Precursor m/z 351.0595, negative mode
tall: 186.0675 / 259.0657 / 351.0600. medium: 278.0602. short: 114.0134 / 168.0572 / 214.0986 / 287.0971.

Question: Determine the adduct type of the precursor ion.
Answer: [M-H]-
Question: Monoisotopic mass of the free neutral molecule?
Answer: 352.0664
Question: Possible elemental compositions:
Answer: C14H16N4O3S2 (+1.1 ppm), C11H12ClF3N6O2 (+1.5 ppm), C12H17ClN2O8 (-1.6 ppm), C10H22ClFN2O4S2 (-7.3 ppm), C14H8F4N6O (-7.9 ppm); 141 CHNOPSFCl formulas within 10 ppm
Question: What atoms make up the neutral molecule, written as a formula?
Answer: C14H16N4O3S2
Question: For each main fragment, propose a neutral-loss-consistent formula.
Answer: 259.0657 C12H11N4OS-
Question: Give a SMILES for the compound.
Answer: Cc1nnc(NC(=O)c2ccc(N3CCCS3(=O)=O)cc2C)s1
Question: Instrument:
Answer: Bruker timsTOF Pro 2
Question: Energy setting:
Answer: stepped 20/40/60 eV
Question: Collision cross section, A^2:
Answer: 189.3
